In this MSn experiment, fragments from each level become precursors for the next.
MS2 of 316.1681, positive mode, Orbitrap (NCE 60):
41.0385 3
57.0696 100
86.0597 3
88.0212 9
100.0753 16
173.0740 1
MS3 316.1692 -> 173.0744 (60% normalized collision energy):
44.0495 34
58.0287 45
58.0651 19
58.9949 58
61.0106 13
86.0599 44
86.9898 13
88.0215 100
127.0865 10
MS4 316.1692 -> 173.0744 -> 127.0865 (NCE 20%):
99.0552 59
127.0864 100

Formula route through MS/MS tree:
C14H26N3O3S+ -(C7H13NO2)-> C7H13N2OS+ -(CH2S)-> C6H11N2O+
{"adduct": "[M+H]+", "formula": "C14H25N3O3S", "smiles": "CC(=O)NCCCNC(=O)C1CSCN1C(=O)C(C)(C)C"}
